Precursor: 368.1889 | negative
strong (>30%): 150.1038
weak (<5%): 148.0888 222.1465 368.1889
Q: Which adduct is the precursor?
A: [M-H]-
Q: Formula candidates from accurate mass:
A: C16H29F2NO6 (-0.3 ppm), C20H24FN5O (-0.8 ppm), C17H30F3NO2S (+3.4 ppm), C17H25F2N5O2 (-3.9 ppm); 42 CHNOPSFCl formulas within 10 ppm
Q: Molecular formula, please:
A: C20H24FN5O
Q: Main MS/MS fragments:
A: 150.1038 C8H12N3-
Q: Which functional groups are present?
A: urea, benzene ring, indole, piperidine, imidazole, aryl fluoride
Q: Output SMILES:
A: Cn1cc(CCNC(=O)N2CCCCC2c2ncc[nH]2)c2ccc(F)cc21
Q: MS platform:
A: Bruker timsTOF Pro 2
Q: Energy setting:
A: stepped 20/40/60 eV
Q: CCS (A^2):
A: 196.7
